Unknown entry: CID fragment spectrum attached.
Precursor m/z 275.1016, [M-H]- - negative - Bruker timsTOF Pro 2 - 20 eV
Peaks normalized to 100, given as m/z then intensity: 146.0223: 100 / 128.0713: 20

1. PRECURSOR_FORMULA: C12H14F3N2O2-
2. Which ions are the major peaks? 146.0223 C6H3F3N-, 128.0713 C6H10NO2-
3. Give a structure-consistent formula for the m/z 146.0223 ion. C6H3F3N-
4. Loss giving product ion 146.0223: C6H11NO2
5. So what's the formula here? C12H15F3N2O2
6. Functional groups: amide; alcohol; pyridine; trifluoromethyl
7. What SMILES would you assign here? CC(C)C(O)CNC(=O)c1ccncc1C(F)(F)F
